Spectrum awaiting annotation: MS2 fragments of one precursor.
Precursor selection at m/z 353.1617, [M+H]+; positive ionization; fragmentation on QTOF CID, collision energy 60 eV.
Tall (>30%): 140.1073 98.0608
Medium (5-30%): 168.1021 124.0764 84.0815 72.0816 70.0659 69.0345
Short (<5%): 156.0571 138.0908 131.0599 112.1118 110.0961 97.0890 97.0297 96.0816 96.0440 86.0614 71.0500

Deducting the [M+H]+ adduct from the precursor gives 353.1617 - 1.0073 = 352.1544 Da.
We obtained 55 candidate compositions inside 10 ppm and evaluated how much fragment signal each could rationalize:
C12H20N10OS +0.6 ppm, 100%
C16H21FN4O4 -0.7 ppm, 100%
C17H25N2O4P -2.2 ppm, 100%
C19H20N4O3 +2.5 ppm, 100%
C18H25ClN2O3 -2.7 ppm, 100%
Result: C19H20N4O3 (+2.5 ppm, RDBE 12). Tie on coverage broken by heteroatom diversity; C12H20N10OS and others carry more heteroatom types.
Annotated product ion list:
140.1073 C8H14NO+, loss of C11H7N3O2
124.0764 C7H10NO+, loss of C12H11N3O2
98.0608 C5H8NO+, loss of C14H13N3O2
72.0816 C4H10N+, loss of C15H11N3O3
70.0659 C4H8N+, loss of C15H13N3O3; pyrrolinium (proline/pyrrolidine immonium)
Formula C19H20N4O3 - structure O=C(C1CCC(c2nc(-c3cc4ccccc4[nH]3)no2)O1)N1CCCC1.
